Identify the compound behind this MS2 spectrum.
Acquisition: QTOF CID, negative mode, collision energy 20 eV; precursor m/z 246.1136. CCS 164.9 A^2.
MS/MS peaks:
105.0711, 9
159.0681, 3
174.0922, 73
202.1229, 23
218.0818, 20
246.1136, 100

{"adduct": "[M-H]-", "formula": "C14H17NO3", "smiles": "Cc1cccc(C(=O)NC2(C(=O)O)CCC2)c1C"}
